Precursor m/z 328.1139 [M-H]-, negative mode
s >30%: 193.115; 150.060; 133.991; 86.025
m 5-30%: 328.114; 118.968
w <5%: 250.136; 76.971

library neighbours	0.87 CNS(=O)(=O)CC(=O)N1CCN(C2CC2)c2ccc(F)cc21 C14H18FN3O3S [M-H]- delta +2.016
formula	C14H20FN3O3S
rdbe	6
name	2-(7-fluoro-4-propyl-1,2,3,4-tetrahydroquinoxalin-1-yl)-N-methyl-2-oxoethane-1-sulfonamide
smiles	CCCN1CCN(C(=O)CS(=O)(=O)NC)c2cc(F)ccc21
instrument	Bruker timsTOF Pro 2
collision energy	20/40/60 eV combined
ccs	176.7
